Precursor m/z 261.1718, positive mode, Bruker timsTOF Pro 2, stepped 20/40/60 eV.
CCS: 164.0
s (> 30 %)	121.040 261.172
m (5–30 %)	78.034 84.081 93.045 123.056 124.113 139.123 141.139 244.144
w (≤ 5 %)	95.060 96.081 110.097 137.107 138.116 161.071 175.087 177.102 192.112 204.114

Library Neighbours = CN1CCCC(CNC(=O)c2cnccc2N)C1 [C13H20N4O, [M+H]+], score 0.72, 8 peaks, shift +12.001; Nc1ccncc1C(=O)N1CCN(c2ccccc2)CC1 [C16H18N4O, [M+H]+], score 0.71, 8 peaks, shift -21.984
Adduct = [M+H]+
Neutral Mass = 260.1637
Formula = C14H20N4O
Fragments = 123.056 C6H7N2O+, 121.040 C6H5N2O+, 78.034 C5H4N+
Smiles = CC1CN2CCCC2CN1C(=O)c1cnccc1N
